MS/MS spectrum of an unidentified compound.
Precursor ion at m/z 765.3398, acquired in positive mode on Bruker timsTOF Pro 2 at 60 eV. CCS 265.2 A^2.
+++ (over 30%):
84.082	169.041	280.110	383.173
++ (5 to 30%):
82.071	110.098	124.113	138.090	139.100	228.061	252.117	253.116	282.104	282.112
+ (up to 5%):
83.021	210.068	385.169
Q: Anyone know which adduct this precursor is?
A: [2M+H]+
Q: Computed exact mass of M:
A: 382.1659
Q: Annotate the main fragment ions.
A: 383.173 C19H28ClN2O4+, 280.110 C15H19ClNO2+, 169.041 C9H10ClO+, 110.098 C7H12N+, 84.082 C5H10N+
Q: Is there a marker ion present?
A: 84.082 = tetrahydropyridinium (piperidine type)
Q: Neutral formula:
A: C19H27ClN2O4
Q: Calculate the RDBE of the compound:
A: 7
Q: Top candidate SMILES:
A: CCN(CC(=O)O)C1CCN(C(=O)C(C)Oc2cc(C)ccc2Cl)CC1
Q: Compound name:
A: 2-({1-[2-(2-chloro-5-methylphenoxy)propanoyl]piperidin-4-yl}(ethyl)amino)acetic acid
